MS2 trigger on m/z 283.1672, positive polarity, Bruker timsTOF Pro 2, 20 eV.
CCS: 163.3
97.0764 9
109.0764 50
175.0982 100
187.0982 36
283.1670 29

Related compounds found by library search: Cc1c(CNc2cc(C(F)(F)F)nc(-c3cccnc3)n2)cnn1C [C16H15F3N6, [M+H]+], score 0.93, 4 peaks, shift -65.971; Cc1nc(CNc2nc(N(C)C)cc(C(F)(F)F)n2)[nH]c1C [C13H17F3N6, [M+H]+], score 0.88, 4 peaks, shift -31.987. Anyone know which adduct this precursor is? [M+H]+. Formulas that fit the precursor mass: C15H18N6 (+2.2 ppm), C19H22O2 (-7.3 ppm), C12H24F2N2OS (+7.7 ppm), C11H24ClFN4O (-8.3 ppm), C12H22N6S (-9.7 ppm); 18 CHNOPSFCl formulas within 10 ppm. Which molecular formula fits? C15H18N6. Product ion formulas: 187.0982 C10H11N4+, 175.0982 C9H11N4+, 109.0764 C6H9N2+, 97.0764 C5H9N2+. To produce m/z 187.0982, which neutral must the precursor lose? C5H8N2. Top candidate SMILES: Cc1n[nH]c(C)c1CNc1cccc(-c2ncn(C)n2)c1.
